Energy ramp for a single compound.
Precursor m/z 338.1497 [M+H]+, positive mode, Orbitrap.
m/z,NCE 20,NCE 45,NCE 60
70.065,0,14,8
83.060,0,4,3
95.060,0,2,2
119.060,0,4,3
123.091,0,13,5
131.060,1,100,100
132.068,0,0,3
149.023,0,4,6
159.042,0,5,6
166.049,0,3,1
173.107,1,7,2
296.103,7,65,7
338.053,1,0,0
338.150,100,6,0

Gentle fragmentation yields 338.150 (C19H20N3O3+) as the main ion, while stronger fragmentation makes 131.060 (C8H7N2+) the main ion.
{"fragments": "296.103 C16H14N3O3+, 131.060 C8H7N2+", "formula": "C19H19N3O3", "smiles": "CC(C)n1cnc2cc(CNC(=O)c3ccc4c(c3)OCO4)ccc21", "name": "N-{[1-(PROPAN-2-YL)-1H-1,3-BENZODIAZOL-5-YL]METHYL}-2H-1,3-BENZODIOXOLE-5-CARBOXAMIDE"}
